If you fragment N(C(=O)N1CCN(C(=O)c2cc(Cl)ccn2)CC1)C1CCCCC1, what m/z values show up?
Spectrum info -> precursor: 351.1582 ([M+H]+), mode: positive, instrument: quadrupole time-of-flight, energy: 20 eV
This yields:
(183.0331 87) C8H8ClN2O+
(226.0752 999) C10H13ClN3O+
(351.1582 96) C17H24ClN4O2+
